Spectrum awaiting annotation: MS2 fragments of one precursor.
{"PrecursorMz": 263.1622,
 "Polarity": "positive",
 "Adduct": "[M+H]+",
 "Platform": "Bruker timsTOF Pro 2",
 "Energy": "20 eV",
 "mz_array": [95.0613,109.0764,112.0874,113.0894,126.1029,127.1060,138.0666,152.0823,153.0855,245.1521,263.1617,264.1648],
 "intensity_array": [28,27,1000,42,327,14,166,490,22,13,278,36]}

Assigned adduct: [M+H]+. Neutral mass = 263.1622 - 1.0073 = 262.1549 Da.
Formula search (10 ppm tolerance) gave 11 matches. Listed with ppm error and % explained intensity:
C9H19FN6O2 -1.6 ppm, 64%
C14H21F3O +1.8 ppm, 92%
C12H18N6O +2.7 ppm, 95%
C16H22O3 -7.5 ppm, 92%
On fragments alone C12H18N6O and C16H22O3 are a draw. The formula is C12H18N6O (+2.7 ppm, RDBE 7).
Which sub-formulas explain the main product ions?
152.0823 C7H10N3O+, loss of C5H9N3
138.0666 C6H8N3O+, loss of C6H11N3
126.1029 C6H12N3+, loss of C6H7N3O
112.0874 C5H10N3+, loss of C7H9N3O
Record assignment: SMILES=Cn1nc(NC(=O)Nc2c(C)nn(C)c2C)cc1C; formula=C12H18N6O
